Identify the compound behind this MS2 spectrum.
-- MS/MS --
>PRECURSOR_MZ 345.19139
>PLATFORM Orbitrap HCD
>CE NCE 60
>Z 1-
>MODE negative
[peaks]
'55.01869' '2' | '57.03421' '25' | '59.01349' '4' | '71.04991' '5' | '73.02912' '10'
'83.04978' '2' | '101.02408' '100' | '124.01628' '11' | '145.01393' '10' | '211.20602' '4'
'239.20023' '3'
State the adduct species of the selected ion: [M-H]-
State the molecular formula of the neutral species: C17H30O7
Any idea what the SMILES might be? CCCCCCCCCCC(C(=O)O)C(O)(CCC(=O)O)C(=O)O
Identify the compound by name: (3S,4S)-3-hydroxytetradecane-1,3,4-tricarboxylic acid
